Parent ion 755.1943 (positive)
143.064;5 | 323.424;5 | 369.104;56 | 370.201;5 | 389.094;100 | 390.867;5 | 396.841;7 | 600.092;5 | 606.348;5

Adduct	[2M+Na]+
Neutral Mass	366.1038
Formula	C20H18N2O3S
Smiles	O=C(Nc1cccc(OCc2cscn2)c1)C1COc2ccccc2C1
Instrument	Bruker timsTOF Pro 2
Collision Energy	20/40/60 eV combined
Ccs	245.1
